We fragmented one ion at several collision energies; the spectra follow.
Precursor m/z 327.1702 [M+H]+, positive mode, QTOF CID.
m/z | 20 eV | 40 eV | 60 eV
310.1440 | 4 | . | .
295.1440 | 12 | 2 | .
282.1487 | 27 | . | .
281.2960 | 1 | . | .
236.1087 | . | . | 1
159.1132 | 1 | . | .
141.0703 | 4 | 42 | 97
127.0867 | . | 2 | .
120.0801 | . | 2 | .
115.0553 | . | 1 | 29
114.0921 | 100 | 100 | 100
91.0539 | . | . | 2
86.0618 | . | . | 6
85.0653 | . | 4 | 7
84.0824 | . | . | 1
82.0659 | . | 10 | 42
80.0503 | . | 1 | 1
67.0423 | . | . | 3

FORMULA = C19H22N2O3
SMILES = COCC1(C(N)=O)CCCN1C(=O)Cc1cccc2ccccc12
